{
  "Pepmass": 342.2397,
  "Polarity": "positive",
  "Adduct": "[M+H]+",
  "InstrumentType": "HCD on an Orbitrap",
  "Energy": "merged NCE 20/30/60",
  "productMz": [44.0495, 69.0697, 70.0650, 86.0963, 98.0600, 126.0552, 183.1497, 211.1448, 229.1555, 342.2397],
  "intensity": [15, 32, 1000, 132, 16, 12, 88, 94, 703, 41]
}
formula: C17H31N3O4
class: Amino acids, peptides, and analogues
np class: Amino acids and Peptides > Small peptides
smiles: CCC(C)C(N)C(=O)N1CCCC1C(=O)NC(C(=O)O)C(C)CC
name: diprotin A
